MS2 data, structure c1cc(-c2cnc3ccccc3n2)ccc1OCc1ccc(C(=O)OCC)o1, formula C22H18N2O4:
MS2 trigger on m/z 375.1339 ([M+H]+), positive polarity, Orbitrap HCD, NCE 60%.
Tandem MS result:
51.023 2 C4H3+
69.033 7 C4H5O+
79.018 26 C5H3O+
81.033 7 C5H5O+
97.028 35 C5H5O2+
125.023 100 C6H5O3+
153.055 15 C8H9O3+
194.084 25 C13H10N2+
222.079 4 C14H10N2O+
